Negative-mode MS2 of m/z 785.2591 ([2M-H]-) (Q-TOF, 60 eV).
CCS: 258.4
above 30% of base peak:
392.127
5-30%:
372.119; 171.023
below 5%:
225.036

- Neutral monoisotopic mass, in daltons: 393.1334
- What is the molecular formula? C16H22F3N3O3S
- Which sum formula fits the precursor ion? C32H43F6N6O6S2-
- Annotated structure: C(F)(F)(F)C1CCN(CCC(=O)Nc2cccc(S(N)(=O)=O)c2)C1(C)C
